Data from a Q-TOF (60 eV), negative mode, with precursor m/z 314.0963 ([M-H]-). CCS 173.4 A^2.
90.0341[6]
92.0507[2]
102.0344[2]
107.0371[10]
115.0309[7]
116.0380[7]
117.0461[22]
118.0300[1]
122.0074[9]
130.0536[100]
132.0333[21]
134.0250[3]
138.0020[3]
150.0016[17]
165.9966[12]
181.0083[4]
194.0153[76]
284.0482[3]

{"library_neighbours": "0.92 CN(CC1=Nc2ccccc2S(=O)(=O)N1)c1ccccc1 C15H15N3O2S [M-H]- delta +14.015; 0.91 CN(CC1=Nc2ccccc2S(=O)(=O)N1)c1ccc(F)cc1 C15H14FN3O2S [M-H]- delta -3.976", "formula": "C16H17N3O2S", "fragments": "194.0153 C8H6N2O2S-, 130.0536 C8H6N2-, 117.0461 C7H5N2-", "rdbe": "10", "groups": "aniline nitrogen, sulfonamide, benzene ring", "smiles": "c1ccccc1N(CC)CC1=Nc2ccccc2S(=O)(=O)N1"}
